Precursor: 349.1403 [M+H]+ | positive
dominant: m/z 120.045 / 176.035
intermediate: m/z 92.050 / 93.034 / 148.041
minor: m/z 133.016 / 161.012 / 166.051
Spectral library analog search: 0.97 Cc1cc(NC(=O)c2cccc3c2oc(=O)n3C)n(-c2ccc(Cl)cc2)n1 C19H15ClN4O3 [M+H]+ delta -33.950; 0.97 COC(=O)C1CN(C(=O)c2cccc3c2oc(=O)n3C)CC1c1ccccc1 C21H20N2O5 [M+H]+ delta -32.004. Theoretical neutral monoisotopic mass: 348.1321. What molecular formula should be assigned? C17H20N2O6. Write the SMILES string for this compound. COC(=O)C(O)C1CCN(C(=O)c2cccc3c2oc(=O)n3C)CC1. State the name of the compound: methyl 2-hydroxy-2-[1-(3-methyl-2-oxo-2,3-dihydro-1,3-benzoxazole-7-carbonyl)piperidin-4-yl]acetate. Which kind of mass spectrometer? Bruker timsTOF Pro 2. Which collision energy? 60 eV. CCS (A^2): 183.5.
